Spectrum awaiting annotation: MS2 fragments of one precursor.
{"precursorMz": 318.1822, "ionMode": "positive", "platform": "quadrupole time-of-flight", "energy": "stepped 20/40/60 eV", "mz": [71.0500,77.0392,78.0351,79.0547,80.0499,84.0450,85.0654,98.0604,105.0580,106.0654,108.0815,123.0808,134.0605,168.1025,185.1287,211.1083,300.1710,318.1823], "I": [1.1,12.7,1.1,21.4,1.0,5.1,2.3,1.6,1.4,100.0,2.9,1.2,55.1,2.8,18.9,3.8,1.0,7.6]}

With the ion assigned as [M+H]+, the free molecule has mass 318.1822 - 1.0073 = 317.1749.
Formula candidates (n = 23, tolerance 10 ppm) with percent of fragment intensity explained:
C17H23N3O3 +3.1 ppm, 99%
C11H24N7O2P +6.3 ppm, 97%
C10H20FN9O2 +8.0 ppm, 97%
Equal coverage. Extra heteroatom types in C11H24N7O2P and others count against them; C17H23N3O3 stands (+3.1 ppm, RDBE 8).
Breaking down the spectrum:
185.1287 C9H17N2O2+, loss of C8H7NO
134.0605 C8H8NO+, loss of C9H16N2O2
106.0654 C7H8N+, loss of C10H16N2O3
79.0547 C6H7+, loss of C11H17N3O3
77.0392 C6H5+, loss of C11H19N3O3
Which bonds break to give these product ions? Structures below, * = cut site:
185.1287 *NC1CCC(=O)NC1C1CCCO1
134.0605 *C(=O)c1[nH]ccc1C1CC1
106.0654 *c1[nH]ccc1C1CC1
Structure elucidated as O=C1CCC(NC(=O)c2[nH]ccc2C2CC2)C(C2CCCO2)N1; its formula is C17H23N3O3.
